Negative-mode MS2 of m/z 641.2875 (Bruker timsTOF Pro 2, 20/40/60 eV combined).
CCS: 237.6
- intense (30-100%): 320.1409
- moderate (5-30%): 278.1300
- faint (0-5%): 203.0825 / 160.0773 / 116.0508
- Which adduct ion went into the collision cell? [2M-H]-
- Give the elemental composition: C19H19N3O2
- Which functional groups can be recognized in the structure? amide, benzene ring, indole
- Connectivity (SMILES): CC(=O)Nc1cccc(C(C)NC(=O)c2cc3ccccc3[nH]2)c1
